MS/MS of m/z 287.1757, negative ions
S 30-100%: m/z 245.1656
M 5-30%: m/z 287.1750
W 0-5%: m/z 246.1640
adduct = [M-H]-
formula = C17H24N2O2
smiles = CN(CC(=O)NCC1(Cc2ccccc2)CCC1)C(C)=O
instrument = Bruker timsTOF Pro 2
collision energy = 20 eV
ccs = 173.6
